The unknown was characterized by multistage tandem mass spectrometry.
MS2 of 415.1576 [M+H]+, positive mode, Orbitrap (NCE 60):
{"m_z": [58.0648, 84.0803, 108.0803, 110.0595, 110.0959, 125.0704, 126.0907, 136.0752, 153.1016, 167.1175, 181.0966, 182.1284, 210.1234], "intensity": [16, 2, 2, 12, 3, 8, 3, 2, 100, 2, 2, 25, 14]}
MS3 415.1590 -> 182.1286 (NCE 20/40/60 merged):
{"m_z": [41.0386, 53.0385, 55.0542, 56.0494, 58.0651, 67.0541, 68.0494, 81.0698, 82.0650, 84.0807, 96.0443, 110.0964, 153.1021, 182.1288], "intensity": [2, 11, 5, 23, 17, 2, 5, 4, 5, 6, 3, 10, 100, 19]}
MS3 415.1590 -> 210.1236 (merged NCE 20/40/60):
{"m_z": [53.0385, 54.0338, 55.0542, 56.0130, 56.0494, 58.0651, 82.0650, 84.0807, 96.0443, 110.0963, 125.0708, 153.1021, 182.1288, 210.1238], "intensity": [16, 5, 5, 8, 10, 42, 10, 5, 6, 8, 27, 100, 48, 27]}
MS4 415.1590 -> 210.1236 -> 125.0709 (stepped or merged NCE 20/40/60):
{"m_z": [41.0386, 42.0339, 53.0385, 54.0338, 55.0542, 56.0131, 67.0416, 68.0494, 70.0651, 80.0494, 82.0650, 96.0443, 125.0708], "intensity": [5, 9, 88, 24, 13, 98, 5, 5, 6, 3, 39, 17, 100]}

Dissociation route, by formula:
C18H22F3N4O4+ -(C9H6F3NO3)-> C9H16N3O+
C18H22F3N4O4+ -(C8H6F3NO2)-> C10H16N3O2+ -(C4H7NO)-> C6H9N2O+
Q: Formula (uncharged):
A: C18H21F3N4O4
Q: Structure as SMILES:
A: CCN1CCC2(CC1)NC(=O)N(CC(=O)Nc1ccc(OC(F)(F)F)cc1)C2=O
